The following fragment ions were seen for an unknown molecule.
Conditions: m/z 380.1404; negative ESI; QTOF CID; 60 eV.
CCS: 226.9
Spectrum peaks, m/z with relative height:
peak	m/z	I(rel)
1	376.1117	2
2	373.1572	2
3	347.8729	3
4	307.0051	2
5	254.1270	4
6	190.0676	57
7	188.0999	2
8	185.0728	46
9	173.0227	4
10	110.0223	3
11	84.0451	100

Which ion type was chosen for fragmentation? [M-H]-. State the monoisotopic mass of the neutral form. 381.1489. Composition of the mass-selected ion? C21H19FN3O3-. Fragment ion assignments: 190.0676 C11H9FNO-, 84.0451 C4H6NO-. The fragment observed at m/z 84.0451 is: C4H6NO-. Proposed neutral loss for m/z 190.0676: C10H10N2O2. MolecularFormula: C21H20FN3O3. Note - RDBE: 13. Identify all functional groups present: carboxylic acid, tertiary amine, benzene ring, piperidine, aryl fluoride. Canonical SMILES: n1oc(C2CCN(C(C(=O)O)c3ccc(F)cc3)CC2)nc1-c1ccccc1.
